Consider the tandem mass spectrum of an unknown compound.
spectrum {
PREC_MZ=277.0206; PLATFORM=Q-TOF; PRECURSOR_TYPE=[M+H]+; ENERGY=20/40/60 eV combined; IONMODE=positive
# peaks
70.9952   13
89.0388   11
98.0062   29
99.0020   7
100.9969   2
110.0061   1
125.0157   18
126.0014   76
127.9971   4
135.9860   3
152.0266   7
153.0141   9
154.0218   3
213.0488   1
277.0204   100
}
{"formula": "C13H9ClN2OS", "smiles": "Cc1cc(Oc2ncnc3ccsc23)ccc1Cl"}
